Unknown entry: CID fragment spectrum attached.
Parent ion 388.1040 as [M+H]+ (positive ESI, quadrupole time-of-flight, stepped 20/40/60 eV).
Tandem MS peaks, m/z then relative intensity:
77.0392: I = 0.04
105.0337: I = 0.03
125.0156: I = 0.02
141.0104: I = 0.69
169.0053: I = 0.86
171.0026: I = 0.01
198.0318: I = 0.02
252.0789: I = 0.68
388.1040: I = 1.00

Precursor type [M+H]+; M(neutral) = 388.1040 - 1.0073 = 387.0967 Da.
Of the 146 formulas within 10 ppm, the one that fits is C17H17ClF3N3O2 (+1.5 ppm, RDBE 9).
Interpretation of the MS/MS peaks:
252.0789 C13H15ClNO2+, loss of C4H3F3N2
169.0053 C8H6ClO2+, loss of C9H12F3N3
141.0104 C7H6ClO+, loss of C10H12F3N3O
Interpreted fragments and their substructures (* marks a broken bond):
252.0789 *C1CCN(Cc2ccc(C(=O)O)c(Cl)c2)CC1
169.0053 *Cc1ccc(C(=O)O)c(Cl)c1
141.0104 *C(=O)c1ccc(*)cc1Cl
Pretty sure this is 2-chloro-4-({4-[3-(trifluoromethyl)-1H-pyrazol-1-yl]piperidin-1-yl}methyl)benzoic acid, C17H17ClF3N3O2, SMILES O=C(O)c1ccc(CN2CCC(n3ccc(C(F)(F)F)n3)CC2)cc1Cl.
